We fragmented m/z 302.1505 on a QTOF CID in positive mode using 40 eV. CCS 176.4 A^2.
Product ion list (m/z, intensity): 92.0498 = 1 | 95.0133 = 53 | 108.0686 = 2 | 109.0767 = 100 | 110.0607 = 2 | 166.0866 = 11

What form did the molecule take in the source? [M+H]+. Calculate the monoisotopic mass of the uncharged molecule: 301.1426. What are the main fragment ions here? 166.0866 C9H12NO2+; 109.0767 C6H9N2+; 95.0133 C5H3O2+. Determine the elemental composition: C16H19N3O3. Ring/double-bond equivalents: 9. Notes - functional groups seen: amide; pyridine; furan. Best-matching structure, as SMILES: Cc1cc(NC(=O)C(NC(=O)c2ccco2)C(C)C)ccn1.
